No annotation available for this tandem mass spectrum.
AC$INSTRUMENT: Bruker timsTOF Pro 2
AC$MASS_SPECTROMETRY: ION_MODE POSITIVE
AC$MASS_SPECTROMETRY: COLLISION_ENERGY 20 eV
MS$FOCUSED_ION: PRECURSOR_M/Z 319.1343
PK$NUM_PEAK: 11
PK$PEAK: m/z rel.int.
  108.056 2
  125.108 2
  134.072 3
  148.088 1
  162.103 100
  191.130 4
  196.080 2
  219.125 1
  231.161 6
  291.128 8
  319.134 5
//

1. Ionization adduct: [M+H]+
2. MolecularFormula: C14H18N6OS
3. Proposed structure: Cc1nnsc1C(=O)N(C)CC1CCCN1c1cccnn1
4. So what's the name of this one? N,4-dimethyl-N-{[1-(pyridazin-3-yl)pyrrolidin-2-yl]methyl}-1,2,3-thiadiazole-5-carboxamide
